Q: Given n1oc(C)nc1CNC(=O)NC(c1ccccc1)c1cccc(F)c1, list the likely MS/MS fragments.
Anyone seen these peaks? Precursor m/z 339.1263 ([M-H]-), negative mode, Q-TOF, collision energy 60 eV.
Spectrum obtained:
| mass/charge | int (%) | Annotation |
| :--- | :--- | :--- |
| 83.025 | 56 | C3H3N2O- |
| 98.036 | 14 | C3H4N3O- |
| 183.061 | 97 | C13H8F- |
| 183.066 | 26 |  |
| 185.076 | 100 | C13H10F- |
| 210.072 | 10 | C14H9FN- |
CCS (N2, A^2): 184.0
